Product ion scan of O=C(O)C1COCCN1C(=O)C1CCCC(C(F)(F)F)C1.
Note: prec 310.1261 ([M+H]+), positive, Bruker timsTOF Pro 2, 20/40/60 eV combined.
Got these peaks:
STRONG, > 30 % at m/z 86.0606, 111.0609, 131.0672, 132.0661, 151.0734.
MEDIUM, 5–30 % at m/z 91.0544, 109.0454, 310.1269.
